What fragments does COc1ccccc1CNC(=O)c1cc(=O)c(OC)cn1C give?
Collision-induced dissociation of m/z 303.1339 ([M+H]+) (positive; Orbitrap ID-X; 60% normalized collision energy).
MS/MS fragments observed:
91.0539, 100 (C7H7+)
139.0625, 67 (C7H9NO2+)
125.0468, 53 (C6H7NO2+)
121.0645, 48 (C8H9O+)
93.0696, 28 (C7H9+)
109.0645, 24 (C7H9O+)
140.0704, 24 (C7H10NO2+)
119.0601, 14 (C7H7N2+)
